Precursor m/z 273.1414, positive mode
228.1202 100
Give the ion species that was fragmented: [M+H]+. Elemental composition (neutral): C13H18F2N2O2. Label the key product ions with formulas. 228.1202 C12H16F2NO+. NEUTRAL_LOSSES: CH3NO (formamide (or NH3 + CO)) to 228.1202. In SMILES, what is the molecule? CCC(Nc1ccc(C)c(OCC(F)F)c1)C(N)=O. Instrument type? Bruker timsTOF Pro 2. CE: 20 eV. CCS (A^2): 163.6.
